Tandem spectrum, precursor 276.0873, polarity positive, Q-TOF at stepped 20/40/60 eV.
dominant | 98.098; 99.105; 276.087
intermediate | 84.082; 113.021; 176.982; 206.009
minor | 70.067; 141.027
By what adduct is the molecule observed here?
[M+H]+
Deduce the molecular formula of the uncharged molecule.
C12H15F2NO2S
Major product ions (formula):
206.009 C7H6F2NO2S+; 176.982 C6H3F2O2S+; 113.021 C6H3F2+; 99.105 C6H13N+; 98.098 C6H12N+; 84.082 C5H10N+
Are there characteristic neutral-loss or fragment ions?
84.082 = tetrahydropyridinium (piperidine type)
Structure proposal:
CC1CCN(S(=O)(=O)c2ccc(F)c(F)c2)CC1
